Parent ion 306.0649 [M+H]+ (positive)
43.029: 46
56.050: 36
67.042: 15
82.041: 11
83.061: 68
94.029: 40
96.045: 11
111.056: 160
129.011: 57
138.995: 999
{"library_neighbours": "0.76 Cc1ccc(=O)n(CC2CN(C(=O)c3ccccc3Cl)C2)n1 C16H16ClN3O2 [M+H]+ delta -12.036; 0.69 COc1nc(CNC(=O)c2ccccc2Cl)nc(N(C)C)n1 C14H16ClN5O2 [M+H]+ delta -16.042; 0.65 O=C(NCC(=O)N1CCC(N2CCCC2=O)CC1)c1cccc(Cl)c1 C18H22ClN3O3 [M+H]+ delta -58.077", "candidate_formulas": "C9H15ClF3N3OS (-0.1 ppm), C7H11F4N5O2S (+2.2 ppm), C11H15NO7S (+2.3 ppm), C12H17ClNO4P (-2.5 ppm), C14H12ClN3O3 (+3.0 ppm); 27 CHNOPSFCl formulas within 5 ppm", "formula": "C14H12ClN3O3", "precursor_ion": "C14H13ClN3O3+", "fragments": "138.995 C7H4ClO+, 111.056 C5H7N2O+, 94.029 C5H4NO+, 83.061 C4H7N2+, 43.029 CH3N2+", "rdbe": "10", "smiles": "O=C(CNC(=O)c1ccc(Cl)cc1)NN=Cc1ccoc1", "instrument": "Orbitrap ID-X", "collision_energy": "NCE 60"}
